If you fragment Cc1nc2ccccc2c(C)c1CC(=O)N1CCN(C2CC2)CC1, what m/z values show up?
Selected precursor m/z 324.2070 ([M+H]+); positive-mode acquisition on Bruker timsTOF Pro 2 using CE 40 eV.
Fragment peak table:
MID-SIZE PEAKS (5-30%): 172.112 [C12H14N+] / 324.207 [C20H26N3O+] / 306.197 [C20H24N3+] / 127.123 [C7H15N2+] / 157.089 [C11H11N+] / 200.104
BIG PEAKS (>30%): 198.092 [C13H12NO+] / 170.097 [C12H12N+]
CCS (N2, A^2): 184.9
